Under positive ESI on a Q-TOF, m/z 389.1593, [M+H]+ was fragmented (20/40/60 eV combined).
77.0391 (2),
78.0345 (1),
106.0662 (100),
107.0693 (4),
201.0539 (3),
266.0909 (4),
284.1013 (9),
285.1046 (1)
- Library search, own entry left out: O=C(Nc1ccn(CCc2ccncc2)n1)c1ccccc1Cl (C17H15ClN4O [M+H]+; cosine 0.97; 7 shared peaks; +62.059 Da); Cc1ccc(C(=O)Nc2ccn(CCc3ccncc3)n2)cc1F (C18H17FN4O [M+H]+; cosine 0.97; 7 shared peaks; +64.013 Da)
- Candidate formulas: C20H19F3N4O (+2.4 ppm), C14H21FN6O6 (+3.5 ppm), C23H18F2N4 (+5.3 ppm), C15H26F2O9 (-6.4 ppm), C12H29ClN6O2S2 (+9.9 ppm); 120 CHNOPSFCl formulas within 10 ppm
- Which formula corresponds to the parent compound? C20H19F3N4O
- Precursor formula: C20H20F3N4O+
- Unsaturation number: 12
- Structural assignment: O=C(Nc1ccn(CCc2ccncc2)n1)c1ccc(CCC(F)(F)F)cc1
